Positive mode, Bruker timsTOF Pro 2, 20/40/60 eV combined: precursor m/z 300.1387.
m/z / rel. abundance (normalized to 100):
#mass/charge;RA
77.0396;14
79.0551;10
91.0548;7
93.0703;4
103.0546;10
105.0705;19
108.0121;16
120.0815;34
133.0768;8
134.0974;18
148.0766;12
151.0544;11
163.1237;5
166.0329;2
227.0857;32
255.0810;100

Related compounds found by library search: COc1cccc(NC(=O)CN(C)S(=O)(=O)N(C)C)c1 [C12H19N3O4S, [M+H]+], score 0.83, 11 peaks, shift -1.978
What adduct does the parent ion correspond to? [M+H]+
What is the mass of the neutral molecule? 299.1304
Which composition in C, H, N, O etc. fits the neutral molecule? C13H21N3O3S
Precursor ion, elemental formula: C13H22N3O3S+
Parent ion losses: C2H7N (dimethylamine or ethylamine) to 255.0810
How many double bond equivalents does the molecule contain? 5
What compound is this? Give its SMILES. CCc1cccc(NC(=O)CN(C)S(=O)(=O)N(C)C)c1
